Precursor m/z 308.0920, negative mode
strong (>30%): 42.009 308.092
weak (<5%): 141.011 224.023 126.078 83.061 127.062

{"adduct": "[M-H]-", "formula": "C13H16ClN5O2", "smiles": "CCCn1nnnc1NC(=O)COc1ccc(Cl)cc1C", "name": "2-(4-Chloro-2-methyl-phenoxy)-N-(1-propyl-1H-tetrazol-5-yl)-acetamide", "instrument": "Orbitrap ID-X", "collision_energy": "20% (normalized)"}
